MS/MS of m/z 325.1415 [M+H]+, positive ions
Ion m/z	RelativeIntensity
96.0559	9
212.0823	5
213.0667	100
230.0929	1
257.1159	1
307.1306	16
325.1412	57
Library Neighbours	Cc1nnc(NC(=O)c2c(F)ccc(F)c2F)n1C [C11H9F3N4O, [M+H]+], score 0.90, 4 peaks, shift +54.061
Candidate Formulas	C21H21FS (-1.8 ppm), C16H16N6O2 (+2.3 ppm), C11H22FN4O4P (-6.3 ppm); 53 CHNOPSFCl formulas within 10 ppm
Formula	C16H16N6O2
Smiles	Cc1nc(CNC(=O)c2cccc(-c3noc(C4CC4)n3)c2)n[nH]1
Instrument	Bruker timsTOF Pro 2
Collision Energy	20 eV
Ccs	189.8
